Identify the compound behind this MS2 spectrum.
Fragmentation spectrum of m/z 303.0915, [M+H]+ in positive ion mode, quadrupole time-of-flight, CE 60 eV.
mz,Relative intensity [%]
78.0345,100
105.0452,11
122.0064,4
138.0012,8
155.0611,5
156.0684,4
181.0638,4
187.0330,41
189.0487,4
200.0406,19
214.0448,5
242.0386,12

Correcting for [M+H]+, the parent compound comes out at 303.0915 - 1.0073 = 302.0842 Da.
10 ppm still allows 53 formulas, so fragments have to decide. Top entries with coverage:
C14H14N4O2S +1.6 ppm, 100%
C12H16FN2O4P +3.5 ppm, 92%
C11H12F2N4O4 +5.2 ppm, 96%
Note: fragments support C14H14N4O2S best. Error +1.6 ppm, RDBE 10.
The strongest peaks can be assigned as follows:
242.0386 C12H8N3OS+, loss of C2H7NO
214.0448 C11H8N3S+, loss of C3H7NO2
200.0406 C11H8N2S+, loss of C3H7N2O2
Substructure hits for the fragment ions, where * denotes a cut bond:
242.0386 *C(=O)Nc1c(-c2cccs2)nc2ccccn12
214.0448 *Nc1c(-c2cccs2)nc2ccccn12
200.0406 *c1c(-c2cccs2)nc2ccccn12
Record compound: 3-(2-hydroxyethyl)-1-[2-(thiophen-2-yl)imidazo[1,2-a]pyridin-3-yl]urea [C14H14N4O2S] O=C(NCCO)Nc1c(-c2cccs2)nc2ccccn12
